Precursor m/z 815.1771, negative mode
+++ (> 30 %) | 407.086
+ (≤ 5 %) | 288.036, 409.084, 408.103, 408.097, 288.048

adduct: [2M-H]-
formula: C17H20N4O4S2
precursor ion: C34H39N8O8S4-
instrument: Bruker timsTOF Pro 2
collision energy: 40 eV
ccs: 263.6
